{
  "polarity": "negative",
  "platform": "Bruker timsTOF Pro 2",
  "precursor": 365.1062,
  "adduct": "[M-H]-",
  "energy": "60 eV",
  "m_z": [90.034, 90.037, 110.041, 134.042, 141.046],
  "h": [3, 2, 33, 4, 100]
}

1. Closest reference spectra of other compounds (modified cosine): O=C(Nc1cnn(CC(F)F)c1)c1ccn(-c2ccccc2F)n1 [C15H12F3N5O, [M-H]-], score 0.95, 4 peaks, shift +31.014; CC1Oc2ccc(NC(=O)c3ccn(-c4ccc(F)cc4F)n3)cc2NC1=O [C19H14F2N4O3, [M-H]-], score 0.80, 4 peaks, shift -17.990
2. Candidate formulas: C19H15FN4O3 (+1.8 ppm), C19H18N4O2S (-4.3 ppm), C13H24Cl2N6S (-7.0 ppm), C12H26ClF2N2O2PS (+7.0 ppm), C16H16F6N2O (-8.8 ppm); 122 CHNOPSFCl formulas within 10 ppm
3. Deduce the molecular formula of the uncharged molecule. C19H15FN4O3
4. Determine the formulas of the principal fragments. 141.046 C9H5N2-, 90.034 C6H4N-
5. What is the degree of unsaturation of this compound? 14
6. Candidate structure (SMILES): CN1C(=O)COc2ccc(NC(=O)c3ccn(-c4ccccc4F)n3)cc21
